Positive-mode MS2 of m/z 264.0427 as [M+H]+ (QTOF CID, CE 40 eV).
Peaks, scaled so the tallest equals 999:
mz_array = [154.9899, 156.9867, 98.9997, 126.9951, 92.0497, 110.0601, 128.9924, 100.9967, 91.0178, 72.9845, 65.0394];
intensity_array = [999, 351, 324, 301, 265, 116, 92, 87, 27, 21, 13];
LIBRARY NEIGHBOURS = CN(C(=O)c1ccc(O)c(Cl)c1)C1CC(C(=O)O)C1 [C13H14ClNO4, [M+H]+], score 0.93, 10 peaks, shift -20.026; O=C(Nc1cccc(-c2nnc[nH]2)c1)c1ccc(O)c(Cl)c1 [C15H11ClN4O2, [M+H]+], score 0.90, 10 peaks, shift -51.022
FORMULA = C13H10ClNO3
FRAGMENTS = 154.9899 C7H4ClO2+; 126.9951 C6H4ClO+; 98.9997 C5H4Cl+
SMILES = O=C(OCc1ccccn1)c1ccc(O)c(Cl)c1
